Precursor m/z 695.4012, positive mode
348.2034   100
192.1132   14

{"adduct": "[2M+H]+", "formula": "C17H25N5O3", "smiles": "O(CC)c1ncnc2c1CN(CC(=O)NC1CCCCNC1=O)CC2", "instrument": "Bruker timsTOF Pro 2", "collision_energy": "40 eV", "ccs": "257.3"}
